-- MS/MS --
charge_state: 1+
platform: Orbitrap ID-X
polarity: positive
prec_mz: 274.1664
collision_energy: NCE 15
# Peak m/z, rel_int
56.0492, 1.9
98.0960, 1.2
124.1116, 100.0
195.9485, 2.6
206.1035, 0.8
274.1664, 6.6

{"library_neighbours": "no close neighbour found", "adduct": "[M+H]+", "formula": "C14H19N5O", "groups": "tertiary amine; pyrazole", "smiles": "C1(c2nc(-c3ccn(C)n3)no2)CCN1C1CCCC1"}
